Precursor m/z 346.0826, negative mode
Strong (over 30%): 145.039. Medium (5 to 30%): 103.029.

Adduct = [M-H]-
Neutral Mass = 347.0882
Formula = C17H12F3N3O2
Fragments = 145.039 C8H5N2O-
Smiles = O=C(NC(c1ccccc1)C(F)(F)F)c1cc(-c2cccnc2)on1
Instrument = Bruker timsTOF Pro 2
Collision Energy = 40 eV
Ccs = 185.8
